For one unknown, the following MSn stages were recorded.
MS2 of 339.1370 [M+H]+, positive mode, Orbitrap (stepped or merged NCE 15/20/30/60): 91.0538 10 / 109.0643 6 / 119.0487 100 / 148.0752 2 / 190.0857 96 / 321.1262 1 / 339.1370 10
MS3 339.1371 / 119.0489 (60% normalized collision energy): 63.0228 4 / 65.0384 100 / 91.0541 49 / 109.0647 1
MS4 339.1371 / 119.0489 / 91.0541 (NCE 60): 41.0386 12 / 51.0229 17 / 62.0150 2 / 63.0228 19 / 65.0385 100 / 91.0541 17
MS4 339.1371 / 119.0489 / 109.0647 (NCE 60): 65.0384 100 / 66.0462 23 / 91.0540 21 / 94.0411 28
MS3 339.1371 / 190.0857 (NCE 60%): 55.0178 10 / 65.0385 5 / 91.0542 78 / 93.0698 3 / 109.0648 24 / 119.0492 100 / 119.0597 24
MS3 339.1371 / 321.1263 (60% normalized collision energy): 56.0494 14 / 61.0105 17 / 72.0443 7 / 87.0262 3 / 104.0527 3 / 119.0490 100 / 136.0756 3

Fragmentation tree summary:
C16H23N2O4S+, minus C8H16N2O3S gives C8H7O+, minus CO gives C7H7+
C16H23N2O4S+, minus C5H11NO2S gives C11H12NO2+
C16H23N2O4S+, minus H2O gives C16H21N2O3S+
FORMULA: C16H22N2O4S
SMILES: CSCCC(NC(=O)CCNC(=O)c1ccc(C)cc1)C(=O)O
